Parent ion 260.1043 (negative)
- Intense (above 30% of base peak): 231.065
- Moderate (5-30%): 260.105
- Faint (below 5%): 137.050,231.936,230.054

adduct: [M-H]-
neutral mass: 261.1113
candidate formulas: C13H15N3O3 (+0.9 ppm), C8H16ClN7O (+4.2 ppm), C11H20NO4P (-5.4 ppm); 15 CHNOPSFCl formulas within 10 ppm
formula: C13H15N3O3
precursor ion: C13H14N3O3-
fragments: 231.065 C11H9N3O3-
smiles: [nH]1ccc(C(=O)Nc2ccc(OCC)c(CO)c2)n1
name: N-[4-ethoxy-3-(hydroxymethyl)phenyl]-1H-pyrazole-3-carboxamide
instrument: Bruker timsTOF Pro 2
collision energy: 20 eV
